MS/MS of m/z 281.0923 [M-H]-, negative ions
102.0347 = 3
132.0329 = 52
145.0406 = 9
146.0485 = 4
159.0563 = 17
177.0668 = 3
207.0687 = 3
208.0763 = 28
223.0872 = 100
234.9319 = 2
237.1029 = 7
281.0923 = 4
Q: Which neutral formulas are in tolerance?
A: C8H15F5N2O3 (-2.5 ppm), C16H14N2O3 (-3.1 ppm), C7H16FN6O3P (-3.5 ppm); 16 CHNOPSFCl formulas within 5 ppm
Q: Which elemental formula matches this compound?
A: C16H14N2O3
Q: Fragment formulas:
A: 237.1029 C15H13N2O-, 223.0872 C14H11N2O-, 208.0763 C14H10NO-, 177.0668 C9H9N2O2-, 159.0563 C9H7N2O-, 146.0485 C8H6N2O-, 145.0406 C8H5N2O-, 132.0329 C7H4N2O-
Q: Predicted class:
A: Organoheterocyclic compounds > Benzopyrazoles > Indazoles
Q: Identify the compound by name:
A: bendazac
Q: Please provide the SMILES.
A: C(=O)(O)COc1nn(Cc2ccccc2)c2ccccc12
Q: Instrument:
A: Orbitrap ID-X
Q: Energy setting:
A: 20% (normalized)
